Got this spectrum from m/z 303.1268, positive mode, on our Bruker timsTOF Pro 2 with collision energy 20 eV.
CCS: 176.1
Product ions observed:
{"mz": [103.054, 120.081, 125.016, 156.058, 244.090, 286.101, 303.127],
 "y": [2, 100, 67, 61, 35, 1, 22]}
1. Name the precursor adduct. [M+H]+
2. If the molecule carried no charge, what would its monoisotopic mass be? 302.1186
3. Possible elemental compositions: C17H19ClN2O (+3.1 ppm), C7H17ClF2N8O (+4.4 ppm), C13H25Cl2FO2 (-6.8 ppm), C14H23ClN2OS (-8.1 ppm), C10H16ClFN8 (+8.2 ppm); 39 CHNOPSFCl formulas within 10 ppm
4. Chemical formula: C17H19ClN2O
5. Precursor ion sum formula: C17H20ClN2O+
6. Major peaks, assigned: 156.058 C8H11ClN+, 125.016 C7H6Cl+, 120.081 C8H10N+
7. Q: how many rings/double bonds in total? 9
8. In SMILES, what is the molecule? CN(Cc1ccc(Cl)cc1)C(=O)C(N)Cc1ccccc1
